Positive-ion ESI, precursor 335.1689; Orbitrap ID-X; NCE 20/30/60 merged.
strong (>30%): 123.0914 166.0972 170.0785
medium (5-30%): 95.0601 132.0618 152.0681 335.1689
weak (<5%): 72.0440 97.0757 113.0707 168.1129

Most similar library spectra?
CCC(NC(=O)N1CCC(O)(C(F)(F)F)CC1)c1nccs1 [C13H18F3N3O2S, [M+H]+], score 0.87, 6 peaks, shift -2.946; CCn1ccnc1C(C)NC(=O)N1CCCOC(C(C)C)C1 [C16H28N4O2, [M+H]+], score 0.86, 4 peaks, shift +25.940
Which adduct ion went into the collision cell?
[M+H]+
So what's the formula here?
C14H21F3N4O2
Write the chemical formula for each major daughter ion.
170.0785 C6H11F3NO+; 166.0972 C8H12N3O+; 152.0681 C6H9F3N+; 123.0914 C7H11N2+; 95.0601 C5H7N2+
Report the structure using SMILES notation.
Cc1cc(CC(C)NC(=O)N2CCC(O)(C(F)(F)F)CC2)n[nH]1
